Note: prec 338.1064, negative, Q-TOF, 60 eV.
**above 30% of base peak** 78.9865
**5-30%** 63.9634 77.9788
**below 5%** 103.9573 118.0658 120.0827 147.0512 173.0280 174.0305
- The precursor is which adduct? [M-H]-
- Give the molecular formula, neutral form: C16H21NO5S
- Label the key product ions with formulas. 78.9865 CH3O2S-; 77.9788 CH2O2S-; 63.9634 O2S-
- Rings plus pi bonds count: 7
- Putative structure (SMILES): CC(C(=O)O)c1cccc(NC(=O)CS(=O)(=O)C2CCCC2)c1
